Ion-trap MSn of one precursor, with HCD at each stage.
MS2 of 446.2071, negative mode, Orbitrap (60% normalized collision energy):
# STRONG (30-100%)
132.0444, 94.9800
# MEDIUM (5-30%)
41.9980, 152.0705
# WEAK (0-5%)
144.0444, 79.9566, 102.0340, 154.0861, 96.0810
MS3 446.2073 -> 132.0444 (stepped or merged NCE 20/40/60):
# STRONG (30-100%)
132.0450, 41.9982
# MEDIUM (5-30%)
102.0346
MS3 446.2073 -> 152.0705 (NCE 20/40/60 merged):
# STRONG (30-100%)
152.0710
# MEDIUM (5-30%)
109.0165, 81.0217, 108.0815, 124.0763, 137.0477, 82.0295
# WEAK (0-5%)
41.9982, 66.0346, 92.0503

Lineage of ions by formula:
C26H28N3O4- -(C18H22N2O3)-> C8H6NO-
C26H28N3O4- -(C18H18N2O2)-> C8H10NO2-
Precursor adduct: [M-H]-. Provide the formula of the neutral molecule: C26H29N3O4. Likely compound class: Carboxylic acids and derivatives. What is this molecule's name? EiM08-03966. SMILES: COC(=O)C(Cc1c[nH]c2ccccc12)NC(=O)C(CC(C)C)N1Cc2ccccc2C1=O.
